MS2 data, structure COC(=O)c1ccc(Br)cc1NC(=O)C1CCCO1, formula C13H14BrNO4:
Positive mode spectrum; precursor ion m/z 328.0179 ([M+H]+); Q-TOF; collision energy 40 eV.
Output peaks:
High (over 30%) at m/z 71.050 [C4H7O+]	197.956 [C7H5BrNO+].
Mid (5 to 30%) at m/z 209.955 [C8H5BrNO+]	223.934 [C8H3BrNO2+]	249.987 [C11H9BrNO+].
Low (up to 5%) at m/z 119.037 [C7H5NO+]	145.053 [C9H7NO+]	169.960 [C6H5BrN+]	170.060 [C11H8NO+]	171.069 [C11H9NO+]	221.956 [C9H5BrNO+]	221.992 [C10H9BrN+]	225.950 [C8H5BrNO2+]	247.971 [C11H7BrNO+]	251.966 [C10H7BrNO2+]	277.981 [C12H9BrNO2+]	295.992 [C12H11BrNO3+].
